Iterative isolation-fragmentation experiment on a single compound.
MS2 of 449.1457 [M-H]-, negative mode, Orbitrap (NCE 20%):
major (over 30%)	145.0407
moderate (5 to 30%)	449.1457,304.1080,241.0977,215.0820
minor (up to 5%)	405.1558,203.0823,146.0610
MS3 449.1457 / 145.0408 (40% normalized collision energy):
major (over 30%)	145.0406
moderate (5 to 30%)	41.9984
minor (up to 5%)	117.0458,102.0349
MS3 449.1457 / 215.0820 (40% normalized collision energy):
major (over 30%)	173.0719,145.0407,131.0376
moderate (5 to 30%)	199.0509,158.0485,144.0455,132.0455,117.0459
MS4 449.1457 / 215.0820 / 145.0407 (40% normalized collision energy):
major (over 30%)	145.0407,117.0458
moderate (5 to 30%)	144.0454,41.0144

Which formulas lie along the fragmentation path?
C23H21N4O6-, minus C15H16N2O5 gives C8H5N2O-
C23H21N4O6-, minus C11H10N2O4 gives C12H11N2O2-, minus C4H6O gives C8H5N2O-
1. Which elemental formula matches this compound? C23H22N4O6
2. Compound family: Organoheterocyclic compounds > Diazanaphthalenes > Benzodiazines
3. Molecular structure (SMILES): CC1(C)C(=O)N2c3ccccc3C(O)(CC(C(=O)O)n3cnc4ccccc4c3=O)C2N1O
